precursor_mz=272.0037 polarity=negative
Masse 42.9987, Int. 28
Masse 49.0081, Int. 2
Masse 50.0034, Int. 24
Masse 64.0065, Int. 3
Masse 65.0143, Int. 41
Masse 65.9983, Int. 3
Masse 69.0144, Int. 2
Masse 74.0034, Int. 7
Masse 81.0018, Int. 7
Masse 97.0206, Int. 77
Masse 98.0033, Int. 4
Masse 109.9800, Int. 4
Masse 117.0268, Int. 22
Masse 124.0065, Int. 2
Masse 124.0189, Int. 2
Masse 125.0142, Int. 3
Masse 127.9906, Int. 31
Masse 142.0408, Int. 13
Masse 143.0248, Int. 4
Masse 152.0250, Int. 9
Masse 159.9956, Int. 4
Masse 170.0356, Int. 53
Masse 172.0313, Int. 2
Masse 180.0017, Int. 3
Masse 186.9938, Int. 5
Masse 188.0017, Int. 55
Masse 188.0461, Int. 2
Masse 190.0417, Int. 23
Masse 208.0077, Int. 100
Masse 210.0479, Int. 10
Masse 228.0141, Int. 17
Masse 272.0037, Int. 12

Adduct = [M-H]-
Formula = C10H6ClF2N3O2
Fragments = 208.0077 C9H4ClFN3-, 188.0017 C9H3ClN3-, 97.0206 C4H2FN2-
Smiles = c1(-n2ncc(C(=O)O)c2C(F)F)ncccc1Cl
Instrument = Orbitrap ID-X, MSn scans merged into one pseudo-MS2
Collision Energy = merged NCE 15/20/40/60
